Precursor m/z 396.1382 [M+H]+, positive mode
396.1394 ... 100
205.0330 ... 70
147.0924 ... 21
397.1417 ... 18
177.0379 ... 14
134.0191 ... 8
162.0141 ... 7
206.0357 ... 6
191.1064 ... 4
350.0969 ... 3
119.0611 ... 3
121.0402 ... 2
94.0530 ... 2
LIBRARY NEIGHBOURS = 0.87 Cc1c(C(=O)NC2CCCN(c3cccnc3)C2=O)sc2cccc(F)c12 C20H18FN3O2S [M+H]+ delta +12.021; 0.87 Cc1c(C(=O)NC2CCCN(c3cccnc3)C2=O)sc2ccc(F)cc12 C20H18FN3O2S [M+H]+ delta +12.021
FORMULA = C21H21N3O3S
SMILES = COc1ccc2sc(C(=O)NC3CCCN(c4cccnc4)C3=O)c(C)c2c1
NAME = 5-methoxy-3-methyl-N-[2-oxo-1-(pyridin-3-yl)piperidin-3-yl]-1-benzothiophene-2-carboxamide
INSTRUMENT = Bruker timsTOF Pro 2
COLLISION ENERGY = stepped 20/40/60 eV
CCS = 203.0
